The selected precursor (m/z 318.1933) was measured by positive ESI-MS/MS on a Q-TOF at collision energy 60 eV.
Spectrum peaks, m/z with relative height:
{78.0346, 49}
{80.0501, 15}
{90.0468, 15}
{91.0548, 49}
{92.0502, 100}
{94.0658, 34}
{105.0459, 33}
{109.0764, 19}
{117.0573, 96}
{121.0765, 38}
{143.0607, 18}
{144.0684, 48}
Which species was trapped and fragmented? [M+H]+
Determine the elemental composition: C16H23N5O2
Which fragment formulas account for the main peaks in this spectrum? 94.0658 C6H8N+; 92.0502 C6H6N+; 80.0501 C5H6N+; 78.0346 C5H4N+
Degrees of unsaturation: 8
Structure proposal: COCC1CC(OC)CN1Cc1cn(Cc2cccnc2)nn1
